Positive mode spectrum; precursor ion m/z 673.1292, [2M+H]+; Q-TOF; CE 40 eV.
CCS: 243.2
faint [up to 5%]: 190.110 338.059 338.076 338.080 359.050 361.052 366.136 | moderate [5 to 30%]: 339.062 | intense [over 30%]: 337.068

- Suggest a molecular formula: C15H16N2O3S2
- Functional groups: amide, aniline nitrogen, sulfonamide, benzene ring, thiophene
- Putative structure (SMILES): O=C(Cc1ccc(NS(=O)(=O)c2cccs2)cc1)N1CCC1
